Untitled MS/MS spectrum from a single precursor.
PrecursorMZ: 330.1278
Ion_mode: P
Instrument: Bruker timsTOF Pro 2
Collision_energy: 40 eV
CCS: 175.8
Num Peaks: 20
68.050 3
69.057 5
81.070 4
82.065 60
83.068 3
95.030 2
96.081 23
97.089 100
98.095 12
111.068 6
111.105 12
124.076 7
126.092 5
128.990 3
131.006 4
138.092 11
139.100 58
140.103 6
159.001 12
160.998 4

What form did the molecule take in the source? [M+H]+. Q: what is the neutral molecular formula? C16H21ClFNO3. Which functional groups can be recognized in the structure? amide; benzene ring; piperidine; aryl fluoride; aryl chloride. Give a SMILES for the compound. CCOCC1CCCCN1C(=O)COc1ccc(F)c(Cl)c1.
